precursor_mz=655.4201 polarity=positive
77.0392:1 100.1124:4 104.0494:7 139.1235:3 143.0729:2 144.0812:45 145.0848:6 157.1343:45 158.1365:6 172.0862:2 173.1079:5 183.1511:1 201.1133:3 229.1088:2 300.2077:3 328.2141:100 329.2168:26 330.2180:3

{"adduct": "[2M+H]+", "formula": "C18H25N5O", "smiles": "CC(NCC(=O)N1CCCCCC1)c1cn(-c2ccccc2)nn1", "instrument": "Bruker timsTOF Pro 2", "collision_energy": "20/40/60 eV combined", "ccs": "262.4"}
